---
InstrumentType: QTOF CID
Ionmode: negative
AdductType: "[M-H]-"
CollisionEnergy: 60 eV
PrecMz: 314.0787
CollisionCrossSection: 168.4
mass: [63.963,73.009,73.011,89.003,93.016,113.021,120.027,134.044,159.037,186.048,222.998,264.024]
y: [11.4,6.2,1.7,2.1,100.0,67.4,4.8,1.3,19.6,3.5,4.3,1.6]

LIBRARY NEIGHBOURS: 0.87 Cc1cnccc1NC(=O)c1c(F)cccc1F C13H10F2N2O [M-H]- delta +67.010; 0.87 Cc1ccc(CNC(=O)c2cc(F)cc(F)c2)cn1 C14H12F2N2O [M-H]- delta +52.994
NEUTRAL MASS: 315.0853
FORMULA: C13H15F2N3O2S
PRECURSOR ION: C13H14F2N3O2S-
FRAGMENTS: 113.021 C6H3F2-, 73.009 C6H-, 63.963 O2S-
GROUPS: sulfonamide, benzene ring, pyrazole, aryl fluoride
SMILES: CC(C)c1nn(C)cc1NS(=O)(=O)c1ccc(F)cc1F
